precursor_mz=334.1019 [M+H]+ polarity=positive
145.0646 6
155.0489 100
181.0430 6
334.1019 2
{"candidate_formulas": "C8H18ClF2N7OS (-1.2 ppm), C24H12FN (-2.3 ppm), C19H15N3OS (+3.1 ppm); 36 CHNOPSFCl formulas within 5 ppm", "formula": "C19H15N3OS", "smiles": "Cc1cc(C)c2sc(NC(=O)c3ccc4ccccc4c3)nc2n1", "instrument": "Orbitrap ID-X", "collision_energy": "NCE 45%"}
